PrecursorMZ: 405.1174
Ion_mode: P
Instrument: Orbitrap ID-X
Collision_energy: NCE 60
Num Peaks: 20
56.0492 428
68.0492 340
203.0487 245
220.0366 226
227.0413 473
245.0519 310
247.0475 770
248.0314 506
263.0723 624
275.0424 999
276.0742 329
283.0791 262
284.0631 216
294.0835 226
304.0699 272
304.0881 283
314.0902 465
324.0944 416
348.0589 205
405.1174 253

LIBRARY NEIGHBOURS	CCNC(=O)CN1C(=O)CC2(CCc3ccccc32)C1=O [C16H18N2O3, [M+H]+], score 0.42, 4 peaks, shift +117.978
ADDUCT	[M+H]+
NEUTRAL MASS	404.1096
CANDIDATE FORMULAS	C19H15F3N4O3 (+1.2 ppm), C16H20Cl2F2N6 (+1.7 ppm), C13H25FN2O7S2 (+3.5 ppm), C16H22ClFN4O3S (+4.0 ppm), C18H19F3O7 (+4.5 ppm); 100 CHNOPSFCl formulas within 5 ppm
FORMULA	C19H15F3N4O3
PRECURSOR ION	C19H16F3N4O3+
FRAGMENTS	324.0944 C18H12F2N3O+, 314.0902 C17H11F3N3+, 304.0699 C15H9F3N3O+, 276.0742 C14H9F3N3+, 275.0424 C14H6F3N2O+, 247.0475 C13H6F3N2+, 68.0492 C4H6N+, 56.0492 C3H6N+
SMILES	NC1CCN(c2nc3c(cc2F)c(=O)c(C(=O)O)cn3-c2ccc(F)cc2F)C1
NAME	Tosufloxacin
